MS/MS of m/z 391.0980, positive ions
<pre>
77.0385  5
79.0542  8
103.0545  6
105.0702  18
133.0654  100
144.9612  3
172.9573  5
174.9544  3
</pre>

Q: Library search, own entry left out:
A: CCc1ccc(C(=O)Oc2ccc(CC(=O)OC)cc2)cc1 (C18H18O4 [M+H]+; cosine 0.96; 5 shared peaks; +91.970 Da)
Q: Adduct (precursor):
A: [M+H]+
Q: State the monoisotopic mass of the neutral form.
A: 390.0902
Q: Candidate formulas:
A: C20H20Cl2N2O2 (+1.4 ppm), C15H19FN2O7S (+2.6 ppm), C12H24Cl2N4O4S (+3.1 ppm), C16H13ClF2N8 (-3.2 ppm), C11H19FN2O12 (-3.8 ppm); 185 CHNOPSFCl formulas within 10 ppm
Q: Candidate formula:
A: C20H20Cl2N2O2
Q: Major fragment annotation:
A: 133.0654 C9H9O+; 105.0702 C8H9+; 79.0542 C6H7+
Q: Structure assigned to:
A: 1-(3,4-dichlorobenzoyl)-4-(4-ethylbenzoyl)piperazine
Q: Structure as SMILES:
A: c1cc(CC)ccc1C(=O)N1CCN(C(=O)c2ccc(Cl)c(Cl)c2)CC1
Q: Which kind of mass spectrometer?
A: Bruker timsTOF Pro 2
Q: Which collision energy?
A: stepped 20/40/60 eV
Q: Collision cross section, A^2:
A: 200.4
